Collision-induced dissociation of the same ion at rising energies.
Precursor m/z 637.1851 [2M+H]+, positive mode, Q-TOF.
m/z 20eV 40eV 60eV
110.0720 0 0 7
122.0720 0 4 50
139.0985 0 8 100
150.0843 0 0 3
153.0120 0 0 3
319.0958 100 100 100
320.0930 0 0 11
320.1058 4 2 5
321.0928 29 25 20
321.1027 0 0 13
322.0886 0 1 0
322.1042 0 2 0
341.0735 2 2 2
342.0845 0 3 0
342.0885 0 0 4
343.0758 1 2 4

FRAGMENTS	319.0958 C15H16ClN4O2+; 139.0985 C6H11N4+; 122.0720 C6H8N3+
FORMULA	C15H15ClN4O2
SMILES	O=C(NCc1nnc2n1CCC2)C1Cc2cc(Cl)ccc2O1
